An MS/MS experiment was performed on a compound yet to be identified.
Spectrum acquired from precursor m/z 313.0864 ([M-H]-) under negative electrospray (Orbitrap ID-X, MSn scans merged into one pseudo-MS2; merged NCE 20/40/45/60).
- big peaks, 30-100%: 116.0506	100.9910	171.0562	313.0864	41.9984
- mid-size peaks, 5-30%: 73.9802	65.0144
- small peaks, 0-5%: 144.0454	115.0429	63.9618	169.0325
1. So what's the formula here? C16H15ClN4O
2. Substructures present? amide, benzene ring, indole, pyrazole, aryl chloride
3. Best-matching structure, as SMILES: O=C(c1cc2ccccc2[nH]1)N1CC(Cn2cc(Cl)cn2)C1
